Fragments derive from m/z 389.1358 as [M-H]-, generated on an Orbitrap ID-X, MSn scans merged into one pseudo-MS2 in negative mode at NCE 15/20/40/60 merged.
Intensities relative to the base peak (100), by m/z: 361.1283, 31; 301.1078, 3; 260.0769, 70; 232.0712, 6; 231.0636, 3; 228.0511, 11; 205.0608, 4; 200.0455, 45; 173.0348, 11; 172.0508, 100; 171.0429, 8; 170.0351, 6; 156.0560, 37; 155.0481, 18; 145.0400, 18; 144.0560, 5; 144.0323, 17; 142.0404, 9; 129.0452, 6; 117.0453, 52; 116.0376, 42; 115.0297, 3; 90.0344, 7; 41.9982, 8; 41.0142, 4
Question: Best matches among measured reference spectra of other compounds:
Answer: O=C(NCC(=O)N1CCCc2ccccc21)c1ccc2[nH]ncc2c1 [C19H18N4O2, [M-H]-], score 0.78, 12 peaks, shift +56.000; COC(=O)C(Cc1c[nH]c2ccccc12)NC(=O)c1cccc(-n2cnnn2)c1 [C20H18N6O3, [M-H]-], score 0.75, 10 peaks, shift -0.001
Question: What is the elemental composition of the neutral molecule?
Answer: C20H18N6O3
Question: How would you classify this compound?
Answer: Benzenoids / Benzene and substituted derivatives
Question: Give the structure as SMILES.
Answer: COC(=O)C(Cc1c[nH]c2ccccc12)NC(=O)c1ccc(-n2cnnn2)cc1
